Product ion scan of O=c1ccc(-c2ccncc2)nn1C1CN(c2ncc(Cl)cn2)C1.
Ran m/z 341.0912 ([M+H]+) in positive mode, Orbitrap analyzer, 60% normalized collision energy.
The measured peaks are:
- 105.044 | 43
- 117.057 | 22
- 131.000 | 31
- 131.060 | 36
- 143.060 | 34
- 145.076 | 385
- 147.055 | 999
- 159.055 | 31
- 160.063 | 57
- 168.032 | 59
- 170.071 | 32
- 172.087 | 74
- 173.071 | 103
- 174.066 | 22
- 200.082 | 199
